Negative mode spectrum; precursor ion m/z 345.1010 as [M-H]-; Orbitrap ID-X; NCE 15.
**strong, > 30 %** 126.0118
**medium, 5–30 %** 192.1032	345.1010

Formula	C18H19ClN2O3
Smiles	O=C(Nc1ccc(Cl)cc1)Nc1cccc(OCC2CCCO2)c1
